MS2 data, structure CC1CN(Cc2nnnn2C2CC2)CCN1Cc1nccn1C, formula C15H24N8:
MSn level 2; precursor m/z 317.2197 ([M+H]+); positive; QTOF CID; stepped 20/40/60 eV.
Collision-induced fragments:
peak_mz,int (%),assignment
83.060,6.5,C4H7N2+
84.081,4.9,C5H10N+
95.061,100.0,C5H7N2+
97.077,16.5,C5H9N2+
98.084,8.4,C5H10N2+
109.077,4.2,C6H9N2+
111.092,11.3,C6H11N2+
112.100,36.2,C6H12N2+
113.108,63.9,C6H13N2+
125.108,29.0,C7H13N2+
150.104,9.2,C8H12N3+
152.119,8.8,C8H14N3+
164.118,5.4,C9H14N3+
207.161,62.4,C11H19N4+
235.167,17.1,C11H19N6+
317.220,50.2,C15H25N8+
Collision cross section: 172.7
